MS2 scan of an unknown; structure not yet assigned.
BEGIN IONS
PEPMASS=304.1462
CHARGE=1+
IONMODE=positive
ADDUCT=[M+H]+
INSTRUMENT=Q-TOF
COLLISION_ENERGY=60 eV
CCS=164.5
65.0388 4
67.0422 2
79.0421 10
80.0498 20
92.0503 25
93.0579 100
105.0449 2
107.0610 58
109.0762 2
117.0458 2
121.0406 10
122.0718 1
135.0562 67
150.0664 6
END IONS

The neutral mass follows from [M+H]+ as 304.1462 - 1.0073 = 303.1389 Da.
28 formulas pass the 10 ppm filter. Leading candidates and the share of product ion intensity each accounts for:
C9H18FN9S -0.2 ppm, 100%
C17H22NO2P +0.4 ppm, 100%
C13H19F2N3O3 -1.7 ppm, 100%
C16H18FN3O2 +2.0 ppm, 100%
C19H17N3O +5.8 ppm, 100%
Fragment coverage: C16H18FN3O2 equals C19H17N3O. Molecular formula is C16H18FN3O2 (+2.0 ppm, RDBE 9).
The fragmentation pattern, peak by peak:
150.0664 C7H8N3O+, loss of C9H11FO
93.0579 C6H7N+, loss of C10H12FN2O2
80.0498 C5H6N+, loss of C11H13FN2O2
79.0421 C5H5N+, loss of C11H14FN2O2
65.0388 C5H5+, loss of C11H14FN3O2
Substructure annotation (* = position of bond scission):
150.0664 *NC(=O)NCc1cccnc1
93.0579 *Cc1cccnc1
80.0498 *c1cccnc1
79.0421 *c1cccnc1
Thus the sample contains 1-[2-(3-fluorophenoxy)propyl]-3-[(pyridin-3-yl)methyl]urea (C16H18FN3O2), drawn as CC(CNC(=O)NCc1cccnc1)Oc1cccc(F)c1.
